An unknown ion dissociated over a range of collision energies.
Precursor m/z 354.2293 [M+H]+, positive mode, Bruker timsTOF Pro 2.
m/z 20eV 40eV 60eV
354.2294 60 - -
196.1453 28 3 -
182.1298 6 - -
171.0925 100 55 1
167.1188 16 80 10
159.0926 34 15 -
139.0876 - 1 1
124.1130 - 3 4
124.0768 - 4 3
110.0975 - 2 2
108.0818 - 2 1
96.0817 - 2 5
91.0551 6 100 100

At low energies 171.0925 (C11H11N2+) dominates the spectrum; 91.0551 (C7H7+) does so at high energies.
fragments: 196.1453 C10H18N3O+; 171.0925 C11H11N2+; 167.1188 C9H15N2O+; 159.0926 C10H11N2+; 91.0551 C7H7+
formula: C20H27N5O
smiles: c1ccccc1Cn1cc(CNC(=O)N2CCC3(CCN(C)C3)C2)cn1
